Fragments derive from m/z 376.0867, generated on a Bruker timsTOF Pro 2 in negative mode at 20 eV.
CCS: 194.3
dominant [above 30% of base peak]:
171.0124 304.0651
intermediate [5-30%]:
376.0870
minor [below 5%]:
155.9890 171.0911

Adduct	[M-H]-
Candidate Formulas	C13H18Cl2FN7O (+1.6 ppm), C18H19NO6S (+1.8 ppm), C14H10F3N9O (-5.5 ppm), C17H22Cl2FNO3 (-5.6 ppm), C12H23ClF2N3O2PS (+9.2 ppm); 126 CHNOPSFCl formulas within 10 ppm
Formula	C18H19NO6S
Precursor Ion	C18H18NO6S-
Fragments	304.0651 C15H14NO4S-, 171.0124 C7H7O3S-
Smiles	CC(Oc1ccc(S(C)(=O)=O)cc1)C(=O)Nc1ccc2c(c1)OCCO2
